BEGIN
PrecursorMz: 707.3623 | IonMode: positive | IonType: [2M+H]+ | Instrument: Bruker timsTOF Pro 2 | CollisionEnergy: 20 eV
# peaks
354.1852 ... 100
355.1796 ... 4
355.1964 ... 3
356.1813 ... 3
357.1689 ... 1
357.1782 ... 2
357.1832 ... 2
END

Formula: C17H27N3O3S
